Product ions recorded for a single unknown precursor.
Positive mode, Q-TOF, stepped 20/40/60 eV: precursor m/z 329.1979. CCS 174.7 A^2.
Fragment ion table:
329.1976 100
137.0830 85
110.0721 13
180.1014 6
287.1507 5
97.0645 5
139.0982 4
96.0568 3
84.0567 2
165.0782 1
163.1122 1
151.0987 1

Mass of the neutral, [M+H]+ basis: 329.1979 - 1.0073 = 328.1906 Da
Mass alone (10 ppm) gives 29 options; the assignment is C18H24N4O2, error +2.1 ppm, RDBE 9.
Fragment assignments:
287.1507 C15H19N4O2+, loss of propene (C3H6)
139.0982 C6H11N4+, loss of C12H14O2
137.0830 C6H9N4+, loss of C12H16O2
110.0721 C5H8N3+, loss of C13H17NO2
96.0568 C4H6N3+, loss of C14H19NO2
For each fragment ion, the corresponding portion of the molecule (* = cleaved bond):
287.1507 *c1ccc(C)cc1OCC(=O)N1CCn2c(C)nnc2C1
139.0982 *N1CCn2c(C)nnc2C1
137.0830 *N1CCn2c(C)nnc2C1
Structure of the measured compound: 2-[5-methyl-2-(propan-2-yl)phenoxy]-1-{3-methyl-5H,6H,7H,8H-[1,2,4]triazolo[4,3-a]pyrazin-7-yl}ethan-1-one, C18H24N4O2, Cc1ccc(C(C)C)c(OCC(=O)N2CCn3c(C)nnc3C2)c1.
